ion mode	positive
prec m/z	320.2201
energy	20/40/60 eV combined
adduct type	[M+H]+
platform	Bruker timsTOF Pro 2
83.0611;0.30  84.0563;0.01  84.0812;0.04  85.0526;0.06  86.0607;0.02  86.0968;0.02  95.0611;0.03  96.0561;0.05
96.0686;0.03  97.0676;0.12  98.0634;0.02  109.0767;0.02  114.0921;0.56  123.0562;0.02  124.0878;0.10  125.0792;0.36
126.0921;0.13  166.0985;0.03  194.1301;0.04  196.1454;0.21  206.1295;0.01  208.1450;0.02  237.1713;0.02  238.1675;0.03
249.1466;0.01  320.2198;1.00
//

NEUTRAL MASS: 319.2121
FRAGMENTS: 196.1454 C10H18N3O+, 114.0921 C6H12NO+, 83.0611 C4H7N2+
FORMULA: C15H25N7O
GROUPS: secondary amine, tertiary amine, morpholine, imidazole
SMILES: CCN1CCOC(CNCc2cnnn2C)C1c1cncn1C
